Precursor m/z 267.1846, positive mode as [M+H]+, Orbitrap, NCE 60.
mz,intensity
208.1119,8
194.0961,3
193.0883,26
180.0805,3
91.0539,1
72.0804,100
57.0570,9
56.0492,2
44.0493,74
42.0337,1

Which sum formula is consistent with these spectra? C18H22N2. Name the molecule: desipramine. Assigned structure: CNCCCN1c2ccccc2CCc2ccccc21.
